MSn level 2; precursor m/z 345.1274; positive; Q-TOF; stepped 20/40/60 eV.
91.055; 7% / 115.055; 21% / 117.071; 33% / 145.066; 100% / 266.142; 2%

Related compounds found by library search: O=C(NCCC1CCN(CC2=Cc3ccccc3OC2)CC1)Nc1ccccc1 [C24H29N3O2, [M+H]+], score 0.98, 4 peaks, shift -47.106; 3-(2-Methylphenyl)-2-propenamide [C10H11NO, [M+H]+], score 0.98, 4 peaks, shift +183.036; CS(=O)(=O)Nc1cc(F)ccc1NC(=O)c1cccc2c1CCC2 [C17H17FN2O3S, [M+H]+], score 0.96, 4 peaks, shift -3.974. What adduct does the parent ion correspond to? [M+H]+. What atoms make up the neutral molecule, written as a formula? C18H20N2O3S. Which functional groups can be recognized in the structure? amide; aniline nitrogen; sulfonamide; benzene ring. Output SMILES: Cc1ccc(NS(C)(=O)=O)c(NC(=O)c2cccc3c2CCC3)c1.
